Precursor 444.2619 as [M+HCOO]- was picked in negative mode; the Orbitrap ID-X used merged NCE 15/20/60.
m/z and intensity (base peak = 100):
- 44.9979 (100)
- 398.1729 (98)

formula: C22H33N5O2
precursor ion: C23H34N5O4-
smiles: CCc1nc(C)cc(N2CCC3(NC(=O)CN4CCCCCC4=O)CCCC23)n1
name: N-[1-(2-ethyl-6-methylpyrimidin-4-yl)-octahydrocyclopenta[b]pyrrol-3a-yl]-2-(2-oxoazepan-1-yl)acetamide
